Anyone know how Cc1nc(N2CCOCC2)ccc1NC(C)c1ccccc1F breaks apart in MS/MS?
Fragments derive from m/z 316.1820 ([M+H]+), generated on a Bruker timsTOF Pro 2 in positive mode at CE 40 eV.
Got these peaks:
123.0610	6	C8H8F+
135.0801	20
136.0878	7
147.0794	13
148.0873	33	C8H10N3+
149.0948	17
162.1033	5
192.1138	7	C10H14N3O+
193.1216	100	C10H15N3O+
316.1829	7	C18H23FN3O+
